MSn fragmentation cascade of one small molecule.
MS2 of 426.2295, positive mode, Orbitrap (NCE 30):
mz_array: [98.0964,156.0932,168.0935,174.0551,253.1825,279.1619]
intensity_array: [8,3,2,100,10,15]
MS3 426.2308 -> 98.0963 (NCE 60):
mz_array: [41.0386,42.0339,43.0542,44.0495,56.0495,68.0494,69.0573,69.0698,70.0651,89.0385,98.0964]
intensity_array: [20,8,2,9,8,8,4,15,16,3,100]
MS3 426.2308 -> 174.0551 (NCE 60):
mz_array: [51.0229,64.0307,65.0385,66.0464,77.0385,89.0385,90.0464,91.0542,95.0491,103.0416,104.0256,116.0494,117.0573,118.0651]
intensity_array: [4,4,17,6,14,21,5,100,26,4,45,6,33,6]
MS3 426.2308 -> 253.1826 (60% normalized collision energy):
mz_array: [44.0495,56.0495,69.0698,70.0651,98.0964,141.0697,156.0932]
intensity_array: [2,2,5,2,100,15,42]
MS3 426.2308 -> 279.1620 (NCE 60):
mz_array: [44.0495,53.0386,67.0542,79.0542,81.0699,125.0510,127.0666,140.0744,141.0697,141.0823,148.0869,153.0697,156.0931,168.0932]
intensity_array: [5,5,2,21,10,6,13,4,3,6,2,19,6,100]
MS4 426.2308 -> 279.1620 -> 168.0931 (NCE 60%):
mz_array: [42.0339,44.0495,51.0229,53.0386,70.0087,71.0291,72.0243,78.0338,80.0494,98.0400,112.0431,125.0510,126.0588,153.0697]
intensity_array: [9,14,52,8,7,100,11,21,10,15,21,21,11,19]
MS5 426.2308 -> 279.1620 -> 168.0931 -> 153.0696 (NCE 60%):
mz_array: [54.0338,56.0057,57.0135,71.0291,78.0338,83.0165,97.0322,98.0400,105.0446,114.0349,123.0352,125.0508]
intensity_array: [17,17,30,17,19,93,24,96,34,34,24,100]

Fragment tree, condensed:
C23H29FN5O2+ -(C17H17FN4O2)-> C6H12N+
C23H29FN5O2+ -(C13H21FN4)-> C10H8NO2+
C23H29FN5O2+ -(C10H7NO2)-> C13H22FN4+
C23H29FN5O2+ -(C9H9NO)-> C14H20FN4O+ -(C6H9NO)-> C8H11FN3+ -(CH3)-> C7H8FN3+
1. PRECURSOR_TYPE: [M+H]+
2. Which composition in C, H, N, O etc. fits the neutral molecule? C23H28FN5O2
3. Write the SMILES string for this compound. CCc1ncnc(N(C)CC2CCN(C(=O)c3[nH]c4ccccc4c3OC)CC2)c1F
